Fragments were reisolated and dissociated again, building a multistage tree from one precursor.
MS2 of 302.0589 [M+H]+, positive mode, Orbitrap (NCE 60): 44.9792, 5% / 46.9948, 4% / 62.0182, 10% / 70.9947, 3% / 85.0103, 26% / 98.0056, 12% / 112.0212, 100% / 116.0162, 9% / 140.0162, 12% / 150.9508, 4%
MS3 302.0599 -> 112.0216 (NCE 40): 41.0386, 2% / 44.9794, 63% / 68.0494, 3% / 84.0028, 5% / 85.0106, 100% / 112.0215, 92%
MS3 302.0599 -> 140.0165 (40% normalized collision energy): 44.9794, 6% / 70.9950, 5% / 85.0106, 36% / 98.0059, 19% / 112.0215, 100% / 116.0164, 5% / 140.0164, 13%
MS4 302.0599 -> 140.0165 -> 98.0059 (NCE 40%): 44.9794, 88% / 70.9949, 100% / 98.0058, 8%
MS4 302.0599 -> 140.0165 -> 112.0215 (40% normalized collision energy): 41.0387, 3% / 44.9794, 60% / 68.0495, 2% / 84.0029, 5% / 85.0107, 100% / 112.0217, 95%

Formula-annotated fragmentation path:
C14H12N3O3S+ -(C9H6N2O3)-> C5H6NS+
Molecular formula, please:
C14H11N3O3S
Structure, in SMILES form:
c1nc(CCc2nc(-c3ccc4c(c3)OCO4)no2)cs1
